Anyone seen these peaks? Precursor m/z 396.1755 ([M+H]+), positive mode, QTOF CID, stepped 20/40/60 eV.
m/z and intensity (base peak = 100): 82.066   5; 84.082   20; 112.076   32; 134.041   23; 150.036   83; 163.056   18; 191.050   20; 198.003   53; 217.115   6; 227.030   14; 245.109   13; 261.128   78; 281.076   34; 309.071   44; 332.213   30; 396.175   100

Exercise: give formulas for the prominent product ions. 309.071 C14H14FN2O3S+; 281.076 C13H14FN2O2S+; 198.003 C8H5FNO2S+; 134.041 C8H5FN+; 112.076 C6H10NO+; 84.082 C5H10N+; 82.066 C5H8N+
Which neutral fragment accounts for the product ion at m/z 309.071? C5H13N
Suggest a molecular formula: C19H26FN3O3S
Total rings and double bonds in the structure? 8
Annotated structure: CC(C)C(C)NC(=O)C1CCN(S(=O)(=O)c2c[nH]c3cccc(F)c23)CC1
